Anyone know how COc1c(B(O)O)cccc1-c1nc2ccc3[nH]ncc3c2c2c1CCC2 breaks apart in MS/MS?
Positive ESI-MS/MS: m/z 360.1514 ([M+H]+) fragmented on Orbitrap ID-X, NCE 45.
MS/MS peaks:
300.1145	529
301.1221	999
326.1109	189
327.1185	133
342.1422	934
344.1215	784
345.1291	419
360.1530	619
